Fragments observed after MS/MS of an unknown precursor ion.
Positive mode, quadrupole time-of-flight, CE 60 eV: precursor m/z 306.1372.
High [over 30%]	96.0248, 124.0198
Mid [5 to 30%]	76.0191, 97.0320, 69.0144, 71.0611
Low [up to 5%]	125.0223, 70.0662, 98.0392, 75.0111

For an [M+H]+ ion, the uncharged species has mass 306.1372 - 1.0073 = 305.1299 Da.
Q: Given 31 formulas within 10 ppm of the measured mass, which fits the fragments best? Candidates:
C11H17F2N5O3 -0.1 ppm, 100%
C12H21FN3O3P -1.7 ppm, 100%
C14H16FN5O2 +3.7 ppm, 100%
The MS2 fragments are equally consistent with C14H16FN5O2 and with C11H17F2N5O3; C14H16FN5O2 is the formula (+3.7 ppm, RDBE 9).
Annotated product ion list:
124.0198 C6H3FNO+, loss of C8H14N4O
96.0248 C5H3FN+, loss of C9H14N4O2
70.0662 C4H8N+, loss of C10H9FN4O2; pyrrolinium (proline/pyrrolidine immonium)
Proposed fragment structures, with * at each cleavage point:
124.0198 *C(=O)c1ccncc1F
96.0248 *c1ccncc1F
70.0662 *C1CCCN1*
Candidate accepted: o1nc(N(C)C)nc1C1CCCN1C(=O)c1ccncc1F, C14H16FN5O2.
